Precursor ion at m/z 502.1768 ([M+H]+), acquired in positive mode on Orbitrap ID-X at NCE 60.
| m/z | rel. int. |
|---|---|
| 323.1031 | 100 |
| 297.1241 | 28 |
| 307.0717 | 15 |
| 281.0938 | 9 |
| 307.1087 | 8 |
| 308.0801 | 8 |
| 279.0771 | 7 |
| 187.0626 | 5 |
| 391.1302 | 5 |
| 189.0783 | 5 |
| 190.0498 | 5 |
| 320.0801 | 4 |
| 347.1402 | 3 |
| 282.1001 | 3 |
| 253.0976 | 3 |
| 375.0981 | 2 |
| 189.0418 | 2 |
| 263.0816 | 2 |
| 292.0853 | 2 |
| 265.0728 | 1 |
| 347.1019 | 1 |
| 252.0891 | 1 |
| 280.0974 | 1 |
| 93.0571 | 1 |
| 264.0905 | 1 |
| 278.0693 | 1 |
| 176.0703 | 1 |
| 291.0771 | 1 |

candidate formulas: C28H24FN3O5 (-0.9 ppm), C21H38ClFNO3PS2 (-1.6 ppm), C19H30ClF6NO5 (-4.3 ppm); 183 CHNOPSFCl formulas within 5 ppm
formula: C28H24FN3O5
class: Ethers
smiles: c1cc(F)ccc1NC(=O)C1(C(=O)Nc2ccc(Oc3ccnc4cc(OC)c(OC)cc34)cc2)CC1
name: Cabozantinib
